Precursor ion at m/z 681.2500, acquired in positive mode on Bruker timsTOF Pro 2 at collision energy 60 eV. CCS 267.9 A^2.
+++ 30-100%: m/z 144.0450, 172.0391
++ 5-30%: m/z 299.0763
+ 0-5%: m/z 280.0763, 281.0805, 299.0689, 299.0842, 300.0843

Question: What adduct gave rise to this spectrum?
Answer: [2M+H]+
Question: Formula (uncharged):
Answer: C19H17FN2O3
Question: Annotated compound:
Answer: N-[5-fluoro-2-(propan-2-yloxy)phenyl]-1-oxo-1,2-dihydroisoquinoline-3-carboxamide
Question: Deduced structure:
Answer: CC(C)Oc1ccc(F)cc1NC(=O)c1cc2ccccc2c(=O)[nH]1
